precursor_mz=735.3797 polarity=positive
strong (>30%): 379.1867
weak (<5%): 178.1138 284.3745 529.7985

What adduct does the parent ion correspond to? [2M+Na]+. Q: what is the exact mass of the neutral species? 356.1961. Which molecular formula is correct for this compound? C18H24N6O2. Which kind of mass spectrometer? Bruker timsTOF Pro 2. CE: 40 eV. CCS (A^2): 273.6.
